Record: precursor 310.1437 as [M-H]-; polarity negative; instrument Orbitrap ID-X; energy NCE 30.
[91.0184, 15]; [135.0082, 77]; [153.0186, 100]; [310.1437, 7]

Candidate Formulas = C14H22ClN5O (-1.0 ppm), C19H21NO3 (-3.8 ppm), C10H23FN5O3P (-4.1 ppm); 16 CHNOPSFCl formulas within 5 ppm
Formula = C19H21NO3
Groups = amide; phenol; benzene ring; piperidine
Smiles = O=C(c1ccc(O)cc1O)N1CCCCC1Cc1ccccc1
